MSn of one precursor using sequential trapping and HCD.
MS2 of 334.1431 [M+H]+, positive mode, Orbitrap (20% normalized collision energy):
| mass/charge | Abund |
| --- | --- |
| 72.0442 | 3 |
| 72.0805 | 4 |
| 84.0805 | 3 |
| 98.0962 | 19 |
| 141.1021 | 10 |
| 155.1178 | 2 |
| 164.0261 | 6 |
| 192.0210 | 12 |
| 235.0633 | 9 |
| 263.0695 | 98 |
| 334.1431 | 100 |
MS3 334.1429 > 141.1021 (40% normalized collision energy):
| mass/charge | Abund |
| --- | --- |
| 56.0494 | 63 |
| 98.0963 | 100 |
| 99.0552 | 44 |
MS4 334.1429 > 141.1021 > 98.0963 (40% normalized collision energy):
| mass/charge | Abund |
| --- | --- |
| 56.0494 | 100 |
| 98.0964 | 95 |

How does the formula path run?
C16H21ClN5O+ -(C9H8ClN3)-> C7H13N2O+ -(CHNO)-> C6H12N+
Formula	C16H20ClN5O
Smiles	Cc1c(C(=O)NCCN2CCCC2)nnn1-c1cccc(Cl)c1
